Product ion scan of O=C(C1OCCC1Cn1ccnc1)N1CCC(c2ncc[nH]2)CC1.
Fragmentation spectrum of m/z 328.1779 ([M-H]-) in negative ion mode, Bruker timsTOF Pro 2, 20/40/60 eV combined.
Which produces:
m/z (Th),relative abundance
67.031,0.231
121.079,0.294
150.104,1.000
204.113,0.073
328.178,0.820
